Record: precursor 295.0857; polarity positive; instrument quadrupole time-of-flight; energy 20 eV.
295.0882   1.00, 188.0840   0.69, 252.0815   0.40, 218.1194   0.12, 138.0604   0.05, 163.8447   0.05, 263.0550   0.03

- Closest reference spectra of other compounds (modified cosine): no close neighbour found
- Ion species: [M+H]+
- Formula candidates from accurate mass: C12H14N4O3S (-0.8 ppm), C13H15N2O4P (+5.0 ppm), C12H17ClF2N2S (+5.2 ppm), C10H13F3N4OS (+7.5 ppm), C19H15ClO (-9.2 ppm); 50 CHNOPSFCl formulas within 10 ppm
- Elemental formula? C12H14N4O3S
- Deduce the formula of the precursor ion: C12H15N4O3S+
- Give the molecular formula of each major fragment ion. 252.0815 C11H14N3O2S+, 218.1194 C11H14N4O+, 138.0604 C4H12NO2S+
- Functional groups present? sulfonamide; benzene ring
- 2D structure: O=S1(=O)CCN(c2noc(-c3ccccc3)n2)CCN1
